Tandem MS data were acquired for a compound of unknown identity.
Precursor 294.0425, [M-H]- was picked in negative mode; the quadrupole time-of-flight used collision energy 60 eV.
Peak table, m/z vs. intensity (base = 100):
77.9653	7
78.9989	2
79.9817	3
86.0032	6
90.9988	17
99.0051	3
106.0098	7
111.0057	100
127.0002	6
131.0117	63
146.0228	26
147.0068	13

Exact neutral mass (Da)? 295.0490
Assigned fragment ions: 131.0117 C6H2F3-, 111.0057 C6HF2-, 90.9988 C6F-, 77.9653 NO2S-
Which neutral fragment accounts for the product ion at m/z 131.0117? C5H9NO3S
Suggest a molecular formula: C11H12F3NO3S
Calculate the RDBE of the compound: 5
Functional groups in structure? alcohol; sulfonamide; benzene ring; aryl fluoride
Proper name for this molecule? N-(2-cyclopropyl-2-hydroxyethyl)-3,4,5-trifluorobenzene-1-sulfonamide
Annotated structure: O=S(=O)(NCC(O)C1CC1)c1cc(F)c(F)c(F)c1
